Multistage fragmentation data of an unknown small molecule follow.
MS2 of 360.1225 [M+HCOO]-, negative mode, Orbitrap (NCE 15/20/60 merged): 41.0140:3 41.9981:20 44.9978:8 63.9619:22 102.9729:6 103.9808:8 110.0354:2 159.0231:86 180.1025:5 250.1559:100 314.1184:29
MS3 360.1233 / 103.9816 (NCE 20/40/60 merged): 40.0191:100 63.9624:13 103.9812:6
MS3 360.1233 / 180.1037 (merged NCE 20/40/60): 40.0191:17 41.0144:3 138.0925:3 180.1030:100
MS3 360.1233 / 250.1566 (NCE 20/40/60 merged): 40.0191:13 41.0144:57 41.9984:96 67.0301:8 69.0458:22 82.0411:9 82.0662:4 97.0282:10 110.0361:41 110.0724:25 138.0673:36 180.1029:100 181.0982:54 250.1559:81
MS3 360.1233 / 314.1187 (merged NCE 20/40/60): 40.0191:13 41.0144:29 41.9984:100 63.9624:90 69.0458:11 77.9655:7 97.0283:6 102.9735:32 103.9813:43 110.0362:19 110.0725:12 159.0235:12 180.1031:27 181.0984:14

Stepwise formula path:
C14H22N3O6S-, minus C12H20N2O4 gives C2H2NO2S-
C14H22N3O6S-, minus C4H8N2O4S gives C10H14NO2-
C14H22N3O6S-, minus CH2O2 gives C13H20N3O4S-
1. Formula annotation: C13H21N3O4S
2. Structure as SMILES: n1c(CS(=O)(=O)NC2CC2)noc1C1(O)CCC(C)CC1
